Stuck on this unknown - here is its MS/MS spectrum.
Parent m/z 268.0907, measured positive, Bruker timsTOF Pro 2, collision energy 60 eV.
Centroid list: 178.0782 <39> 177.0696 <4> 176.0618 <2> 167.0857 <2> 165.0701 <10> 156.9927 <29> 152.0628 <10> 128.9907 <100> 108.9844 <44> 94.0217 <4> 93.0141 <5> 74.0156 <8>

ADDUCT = [M+H-H2O]+
PRECURSOR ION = C14H16ClFNO+
FORMULA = C14H17ClFNO2
RDBE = 6
SMILES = CC(C)(O)C1CCCN1C(=O)c1ccc(F)c(Cl)c1
